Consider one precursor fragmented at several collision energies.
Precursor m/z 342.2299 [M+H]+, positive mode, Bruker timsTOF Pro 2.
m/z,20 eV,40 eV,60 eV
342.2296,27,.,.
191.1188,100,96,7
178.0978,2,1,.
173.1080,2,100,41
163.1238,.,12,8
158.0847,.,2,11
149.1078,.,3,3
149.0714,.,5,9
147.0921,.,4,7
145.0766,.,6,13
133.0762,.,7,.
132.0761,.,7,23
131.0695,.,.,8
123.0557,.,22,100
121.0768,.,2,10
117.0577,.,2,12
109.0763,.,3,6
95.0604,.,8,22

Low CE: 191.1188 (C11H15N2O+) most intense. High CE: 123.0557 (C6H7N2O+) most intense.
fragments	191.1188 C11H15N2O+, 173.1080 C11H13N2+, 163.1238 C10H15N2+, 158.0847 C10H10N2+, 145.0766 C9H9N2+, 123.0557 C6H7N2O+, 117.0577 C8H7N+, 95.0604 C5H7N2+
formula	C19H27N5O
smiles	Cn1cc(C(=O)N2CCCC(n3cccn3)C2)c(C2CCCCC2)n1
